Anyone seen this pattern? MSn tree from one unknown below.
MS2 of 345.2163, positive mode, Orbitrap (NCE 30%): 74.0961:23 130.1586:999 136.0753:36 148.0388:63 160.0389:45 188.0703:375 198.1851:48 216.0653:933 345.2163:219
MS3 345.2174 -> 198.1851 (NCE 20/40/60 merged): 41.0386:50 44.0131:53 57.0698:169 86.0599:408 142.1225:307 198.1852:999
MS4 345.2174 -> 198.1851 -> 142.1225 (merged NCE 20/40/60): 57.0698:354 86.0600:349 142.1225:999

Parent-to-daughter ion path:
C20H29N2O3+ -(C8H5NO2)-> C12H24NO+ -(C4H8)-> C8H16NO+
ADDUCT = [M+H]+
FORMULA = C20H28N2O3
SMILES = CC(C)CN(CC(C)C)C(=O)CCCN1C(=O)c2ccccc2C1=O
